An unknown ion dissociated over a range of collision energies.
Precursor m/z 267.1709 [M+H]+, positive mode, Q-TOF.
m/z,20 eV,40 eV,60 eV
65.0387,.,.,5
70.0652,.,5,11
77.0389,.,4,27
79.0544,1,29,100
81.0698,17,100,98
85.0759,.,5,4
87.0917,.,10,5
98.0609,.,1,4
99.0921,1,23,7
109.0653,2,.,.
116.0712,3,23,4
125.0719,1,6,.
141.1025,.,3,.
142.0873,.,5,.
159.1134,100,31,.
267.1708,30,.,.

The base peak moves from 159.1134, C7H15N2O2+, at the lowest energy to 79.0544, C6H7+, at the highest.
{"fragments": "159.1134 C7H15N2O2+, 116.0712 C5H10NO2+, 99.0921 C5H11N2+, 87.0917 C4H11N2+, 81.0698 C6H9+, 79.0544 C6H7+, 77.0389 C6H5+, 70.0652 C4H8N+", "formula": "C14H22N2O3", "name": "1-[4-(cyclohex-3-ene-1-carbonyl)piperazin-1-yl]-2-methoxyethan-1-one", "smiles": "COCC(=O)N1CCN(C(=O)C2CC=CCC2)CC1"}
